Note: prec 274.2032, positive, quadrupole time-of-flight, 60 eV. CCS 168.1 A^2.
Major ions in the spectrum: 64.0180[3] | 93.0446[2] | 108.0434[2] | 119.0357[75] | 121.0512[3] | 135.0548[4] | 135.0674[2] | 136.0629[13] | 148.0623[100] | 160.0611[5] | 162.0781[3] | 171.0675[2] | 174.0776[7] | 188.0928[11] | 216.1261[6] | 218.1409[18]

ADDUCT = [M+H]+
FORMULA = C15H23N5
SMILES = CC1CCN(c2ncnc3c2cnn3C(C)(C)C)CC1
